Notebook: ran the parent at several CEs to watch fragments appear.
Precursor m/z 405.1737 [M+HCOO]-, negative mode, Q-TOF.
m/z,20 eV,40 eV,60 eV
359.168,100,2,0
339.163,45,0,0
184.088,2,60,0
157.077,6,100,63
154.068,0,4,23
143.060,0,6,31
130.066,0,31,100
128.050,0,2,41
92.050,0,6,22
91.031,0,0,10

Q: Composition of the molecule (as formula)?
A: C19H22F2N4O
Q: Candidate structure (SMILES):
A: O=C(NC1CCC(C(F)F)CC1)N1Cc2cnn(-c3ccccc3)c2C1
